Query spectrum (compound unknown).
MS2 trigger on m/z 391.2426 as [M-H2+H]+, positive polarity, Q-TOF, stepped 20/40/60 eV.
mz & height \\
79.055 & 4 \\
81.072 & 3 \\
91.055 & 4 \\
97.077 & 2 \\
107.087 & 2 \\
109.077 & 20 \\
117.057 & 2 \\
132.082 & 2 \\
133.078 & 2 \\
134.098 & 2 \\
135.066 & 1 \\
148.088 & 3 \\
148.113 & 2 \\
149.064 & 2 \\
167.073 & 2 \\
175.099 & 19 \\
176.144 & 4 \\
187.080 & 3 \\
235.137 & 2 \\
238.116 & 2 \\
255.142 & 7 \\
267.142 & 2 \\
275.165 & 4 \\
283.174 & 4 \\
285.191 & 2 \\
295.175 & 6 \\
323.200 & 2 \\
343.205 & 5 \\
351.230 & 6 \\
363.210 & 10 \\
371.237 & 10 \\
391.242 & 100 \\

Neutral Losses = FH (hydrogen fluoride) to 371.237; C2H4 (ethylene) to 363.210
Formula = C20H30F2N6
Smiles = Cc1cc(C)n(Cc2nnc(N3CCC4(CCCCC4)CC3)n2CC(F)F)n1
